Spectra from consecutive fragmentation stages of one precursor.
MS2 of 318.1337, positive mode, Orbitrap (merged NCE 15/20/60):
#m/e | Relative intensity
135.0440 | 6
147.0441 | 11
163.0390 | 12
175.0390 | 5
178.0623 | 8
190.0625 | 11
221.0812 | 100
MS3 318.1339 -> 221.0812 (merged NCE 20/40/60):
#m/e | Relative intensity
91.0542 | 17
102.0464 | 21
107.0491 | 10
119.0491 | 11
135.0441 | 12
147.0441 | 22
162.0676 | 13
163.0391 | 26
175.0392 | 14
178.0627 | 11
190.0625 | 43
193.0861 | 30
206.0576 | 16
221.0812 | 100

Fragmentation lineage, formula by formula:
C17H20NO5+ -(C5H7NO)-> C12H13O4+
{"adduct": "[M+H]+", "formula": "C17H19NO5", "class": "Cinnamic acids and derivatives", "smiles": "C1=CCCN(C(=O)C=Cc2cc(OC)c(OC)c(OC)c2)C1=O", "name": "Piperlongumine"}
